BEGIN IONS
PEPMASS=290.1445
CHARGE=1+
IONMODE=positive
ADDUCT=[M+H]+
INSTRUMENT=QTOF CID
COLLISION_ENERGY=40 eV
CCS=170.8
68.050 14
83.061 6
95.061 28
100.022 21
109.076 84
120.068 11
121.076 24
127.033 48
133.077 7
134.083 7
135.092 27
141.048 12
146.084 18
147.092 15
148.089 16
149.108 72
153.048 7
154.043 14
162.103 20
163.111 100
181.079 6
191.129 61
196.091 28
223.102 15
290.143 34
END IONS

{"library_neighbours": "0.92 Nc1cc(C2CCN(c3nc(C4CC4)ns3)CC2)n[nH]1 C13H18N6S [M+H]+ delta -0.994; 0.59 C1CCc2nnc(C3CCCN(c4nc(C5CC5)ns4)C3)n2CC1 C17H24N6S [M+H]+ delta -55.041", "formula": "C14H19N5S", "precursor_ion": "C14H20N5S+", "smiles": "Cc1cc(C2CCN(c3nc(C4CC4)ns3)CC2)[nH]n1"}
